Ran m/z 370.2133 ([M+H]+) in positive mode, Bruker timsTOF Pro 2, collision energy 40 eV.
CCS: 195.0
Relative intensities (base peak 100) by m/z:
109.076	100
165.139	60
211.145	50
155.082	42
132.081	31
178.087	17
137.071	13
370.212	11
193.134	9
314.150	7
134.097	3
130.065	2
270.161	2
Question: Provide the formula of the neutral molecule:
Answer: C21H27N3O3
Question: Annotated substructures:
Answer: carboxylic acid, amide, benzene ring, pyrazole
Question: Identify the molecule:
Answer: 2-{2-[3,5-dimethyl-1-(2-methylpropyl)-1H-pyrazol-4-yl]acetyl}-1,2,3,4-tetrahydroisoquinoline-3-carboxylic acid
Question: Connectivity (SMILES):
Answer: Cc1nn(CC(C)C)c(C)c1CC(=O)N1Cc2ccccc2CC1C(=O)O
